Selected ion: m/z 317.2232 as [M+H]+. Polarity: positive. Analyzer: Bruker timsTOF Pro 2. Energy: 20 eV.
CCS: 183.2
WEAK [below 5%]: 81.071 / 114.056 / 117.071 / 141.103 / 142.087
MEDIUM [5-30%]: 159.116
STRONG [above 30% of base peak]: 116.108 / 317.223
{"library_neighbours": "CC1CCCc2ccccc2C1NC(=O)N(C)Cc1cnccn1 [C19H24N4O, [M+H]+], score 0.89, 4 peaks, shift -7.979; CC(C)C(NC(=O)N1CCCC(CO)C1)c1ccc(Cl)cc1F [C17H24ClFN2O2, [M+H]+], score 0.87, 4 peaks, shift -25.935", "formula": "C19H28N2O2", "groups": "alcohol; urea; benzene ring; pyrrolidine", "smiles": "CC1(C)CCC(NC(=O)N2CCCC2CCO)c2ccccc21", "name": "N-(4,4-dimethyl-1,2,3,4-tetrahydronaphthalen-1-yl)-2-(2-hydroxyethyl)pyrrolidine-1-carboxamide"}
